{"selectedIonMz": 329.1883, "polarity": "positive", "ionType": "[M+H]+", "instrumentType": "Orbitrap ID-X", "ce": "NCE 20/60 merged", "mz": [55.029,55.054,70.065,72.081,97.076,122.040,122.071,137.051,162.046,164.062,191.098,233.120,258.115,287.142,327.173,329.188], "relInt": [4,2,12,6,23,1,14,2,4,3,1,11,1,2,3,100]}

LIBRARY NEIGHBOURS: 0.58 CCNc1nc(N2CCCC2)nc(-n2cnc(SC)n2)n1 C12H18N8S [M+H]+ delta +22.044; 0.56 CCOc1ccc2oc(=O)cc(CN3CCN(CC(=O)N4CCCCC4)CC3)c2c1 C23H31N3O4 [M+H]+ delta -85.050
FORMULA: C17H21FN6
FRAGMENTS: 72.081 C4H10N+, 70.065 C4H8N+
DIAGNOSTIC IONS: 70.065 = pyrrolinium (proline/pyrrolidine immonium)
RDBE: 10
SMILES: Fc1ccc(Nc2nc(N3CCCC3)nc(N3CCCC3)n2)cc1
